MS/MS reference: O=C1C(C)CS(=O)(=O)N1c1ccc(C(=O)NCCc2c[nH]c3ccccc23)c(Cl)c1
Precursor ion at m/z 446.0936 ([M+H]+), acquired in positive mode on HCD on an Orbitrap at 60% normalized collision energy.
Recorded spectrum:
strong (>30%): 144.0804 [C10H10N+] 199.9567 [C7H3ClNO2S+]
medium (5-30%): 69.0331 [C4H5O+] 117.0694 154.9890 285.9940 [C11H9ClNO4S+]
weak (<5%): 143.0727 [C10H9N+]
